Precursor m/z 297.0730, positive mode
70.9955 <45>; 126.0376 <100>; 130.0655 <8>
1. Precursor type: [M+H]+
2. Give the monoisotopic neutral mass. 296.0653
3. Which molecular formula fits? C13H16N2O2S2
4. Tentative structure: CCc1nc(CNc2ccccc2S(C)(=O)=O)cs1
5. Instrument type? Bruker timsTOF Pro 2
6. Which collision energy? 40 eV
7. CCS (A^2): 160.6
